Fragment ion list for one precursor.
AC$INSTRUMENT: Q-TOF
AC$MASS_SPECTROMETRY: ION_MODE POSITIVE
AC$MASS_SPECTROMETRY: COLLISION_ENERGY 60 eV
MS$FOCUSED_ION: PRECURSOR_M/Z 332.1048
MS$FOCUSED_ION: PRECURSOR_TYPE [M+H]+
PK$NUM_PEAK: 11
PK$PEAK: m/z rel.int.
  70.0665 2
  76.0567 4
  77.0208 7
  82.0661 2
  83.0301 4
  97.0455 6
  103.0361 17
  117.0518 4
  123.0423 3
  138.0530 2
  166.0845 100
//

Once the [M+H]+ adduct is accounted for, M = 332.1048 - 1.0073 = 331.0975 Da.
Searched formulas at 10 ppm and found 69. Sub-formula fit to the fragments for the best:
C13H15F2N3O5 -1.4 ppm, 100%
C9H11F6N7 -1.5 ppm, 100%
C16H14FN3O4 +2.1 ppm, 100%
C19H13F4N -2.7 ppm, 100%
C14H16F3N3OS +2.7 ppm, 100%
No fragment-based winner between C14H16F3N3OS and C9H11F6N7; C14H16F3N3OS is assigned (+2.7 ppm, RDBE 7).
Fragment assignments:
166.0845 C7H11F3N+, loss of C7H6N2OS
123.0423 C5H6F3+, loss of C9H11N3OS
117.0518 C6H7F2+, loss of C8H10FN3OS
103.0361 C5H5F2+, loss of C9H12FN3OS
77.0208 C3H3F2+, loss of C11H14FN3OS
Substructures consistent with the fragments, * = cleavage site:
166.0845 *CN1CCCC(C(F)(F)F)C1
Note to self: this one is N#Cc1ccsc1NC(=O)CCN1CCCC(C(F)(F)F)C1, C14H16F3N3OS.
